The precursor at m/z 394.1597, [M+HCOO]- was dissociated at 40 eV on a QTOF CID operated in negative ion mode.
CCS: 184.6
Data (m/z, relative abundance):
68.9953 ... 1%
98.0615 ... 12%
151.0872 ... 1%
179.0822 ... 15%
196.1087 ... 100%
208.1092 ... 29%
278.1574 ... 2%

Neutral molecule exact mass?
349.1613
Assign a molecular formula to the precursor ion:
C16H23F3N3O5-
Based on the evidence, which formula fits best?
C15H22F3N3O3
Sum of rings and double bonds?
5
Translate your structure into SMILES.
Cc1noc(C)c1CCCNC(=O)N1CCC(O)(C(F)(F)F)CC1
Which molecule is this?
N-[3-(3,5-dimethyl-1,2-oxazol-4-yl)propyl]-4-hydroxy-4-(trifluoromethyl)piperidine-1-carboxamide
